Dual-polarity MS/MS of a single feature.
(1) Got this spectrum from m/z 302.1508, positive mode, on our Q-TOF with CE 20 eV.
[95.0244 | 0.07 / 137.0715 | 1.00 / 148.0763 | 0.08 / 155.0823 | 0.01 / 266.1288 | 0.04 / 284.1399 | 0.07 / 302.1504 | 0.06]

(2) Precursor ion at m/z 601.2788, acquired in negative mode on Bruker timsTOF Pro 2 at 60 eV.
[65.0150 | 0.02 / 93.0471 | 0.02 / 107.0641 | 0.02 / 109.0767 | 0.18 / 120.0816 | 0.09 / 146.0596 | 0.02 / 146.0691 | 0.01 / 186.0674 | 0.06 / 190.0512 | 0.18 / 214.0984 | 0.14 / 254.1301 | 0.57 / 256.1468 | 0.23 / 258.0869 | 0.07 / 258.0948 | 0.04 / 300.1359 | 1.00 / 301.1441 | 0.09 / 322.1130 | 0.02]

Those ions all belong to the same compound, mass 301.1435 from 302.1508 as [M+H]+, 301.1430 from 601.2788 as [2M-H]-.
Formula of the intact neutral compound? C16H19N3O3. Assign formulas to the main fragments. from the [2M-H]- precursor, 300.1359 C16H18N3O3-; 256.1468 C15H18N3O-; 254.1301 C15H16N3O-; 190.0512 C10H8NO3-; 109.0767 C6H9N2-. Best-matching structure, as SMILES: c1(NC(=O)c2ccn(C(C)C)n2)cccc(CCC(=O)O)c1.
